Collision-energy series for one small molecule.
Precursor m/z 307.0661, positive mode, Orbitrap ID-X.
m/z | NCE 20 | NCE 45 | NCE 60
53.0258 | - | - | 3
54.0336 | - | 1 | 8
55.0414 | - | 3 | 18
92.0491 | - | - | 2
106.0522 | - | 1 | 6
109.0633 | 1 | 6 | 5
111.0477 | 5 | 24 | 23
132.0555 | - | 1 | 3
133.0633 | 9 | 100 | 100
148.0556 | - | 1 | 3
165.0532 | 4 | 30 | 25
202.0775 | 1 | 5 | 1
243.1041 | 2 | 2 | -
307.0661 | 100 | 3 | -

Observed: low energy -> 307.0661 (C13H12FN4O2S+) base peak; high energy -> 133.0633 (C7H7N3+) base peak.
Adduct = [M+H]+
Fragments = 133.0633 C7H7N3+
Formula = C13H11FN4O2S
Smiles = Cc1nnc2ccc(S(=O)(=O)Nc3ccc(F)cc3)cn12
